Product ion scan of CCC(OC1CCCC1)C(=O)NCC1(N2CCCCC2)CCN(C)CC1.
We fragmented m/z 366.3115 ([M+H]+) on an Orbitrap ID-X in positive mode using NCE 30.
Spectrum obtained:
44.0492 : 3 <C2H6N+>
59.0488 : 4 <C3H7O+>
84.0803 : 5 <C5H10N+>
109.1006 : 2 <C8H13+>
110.0959 : 10 <C7H12N+>
127.1225 : 3 <C7H15N2+>
170.1171 : 14 <C9H16NO2+>
213.1593 : 11 <C11H21N2O2+>
238.1797 : 17 <C14H24NO2+>
281.2221 : 100 <C16H29N2O2+>
366.3099 : 3 <C21H40N3O2+>
